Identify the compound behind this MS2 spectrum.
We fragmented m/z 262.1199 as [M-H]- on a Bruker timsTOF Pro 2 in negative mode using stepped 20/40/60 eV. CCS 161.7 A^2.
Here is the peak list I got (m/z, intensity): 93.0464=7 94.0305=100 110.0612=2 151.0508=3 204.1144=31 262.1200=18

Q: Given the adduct [M-H]-, what is the neutral mass? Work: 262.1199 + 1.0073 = 263.1272 Da.
Even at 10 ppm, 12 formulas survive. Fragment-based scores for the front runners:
C13H17N3O3 +0.7 ppm, 100%
C10H18FN3O4 -3.6 ppm, 98%
C8H18ClN7O +4.0 ppm, 100%
C7H18N7O2P +4.6 ppm, 100%
Tied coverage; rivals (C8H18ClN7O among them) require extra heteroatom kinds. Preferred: C13H17N3O3, +0.7 ppm, RDBE 7.
Peak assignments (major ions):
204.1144 C11H14N3O-, loss of C2H2O2
94.0305 C5H4NO-, loss of C8H12N2O2
93.0464 C5H5N2-, loss of C8H11NO3
Answer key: N-(2-methyl-6-oxopiperidin-3-yl)-2-(pyridin-3-yloxy)acetamide (C13H17N3O3); SMILES c1(OCC(=O)NC2CCC(=O)NC2C)cccnc1
